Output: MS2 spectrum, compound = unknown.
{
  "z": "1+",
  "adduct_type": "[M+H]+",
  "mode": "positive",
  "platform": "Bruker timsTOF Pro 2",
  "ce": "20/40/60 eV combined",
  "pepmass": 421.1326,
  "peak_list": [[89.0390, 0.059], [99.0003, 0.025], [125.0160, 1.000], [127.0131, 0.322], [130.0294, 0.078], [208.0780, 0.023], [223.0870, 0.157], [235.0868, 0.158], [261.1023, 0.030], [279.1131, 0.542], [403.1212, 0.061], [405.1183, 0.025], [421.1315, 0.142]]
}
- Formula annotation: C24H21ClN2O3
- Deduced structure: O=c1c2ccccc2c(-c2ccccc2)nn1CC(O)COCc1ccccc1Cl
